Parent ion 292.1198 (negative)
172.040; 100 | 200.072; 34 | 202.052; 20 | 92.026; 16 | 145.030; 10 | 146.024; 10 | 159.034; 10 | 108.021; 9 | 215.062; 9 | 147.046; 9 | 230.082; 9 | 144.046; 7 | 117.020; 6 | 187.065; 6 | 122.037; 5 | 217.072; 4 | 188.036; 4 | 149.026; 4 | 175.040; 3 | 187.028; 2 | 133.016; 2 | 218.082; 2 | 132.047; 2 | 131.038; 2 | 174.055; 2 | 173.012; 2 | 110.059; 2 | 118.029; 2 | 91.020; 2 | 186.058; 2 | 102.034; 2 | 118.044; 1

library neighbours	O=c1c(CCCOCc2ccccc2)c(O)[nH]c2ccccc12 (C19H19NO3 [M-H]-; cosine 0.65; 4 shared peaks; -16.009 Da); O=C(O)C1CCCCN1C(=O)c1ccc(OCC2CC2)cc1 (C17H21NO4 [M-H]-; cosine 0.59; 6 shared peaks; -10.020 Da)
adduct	[M-H]-
neutral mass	293.1263
formula	C15H19NO5
precursor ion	C15H18NO5-
smiles	COc1ccc(C(=O)N2CCCCC2C(=O)O)c(OC)c1
name	1-(2,4-dimethoxybenzoyl)piperidine-2-carboxylic acid
instrument	Bruker timsTOF Pro 2
collision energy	60 eV
ccs	237.9
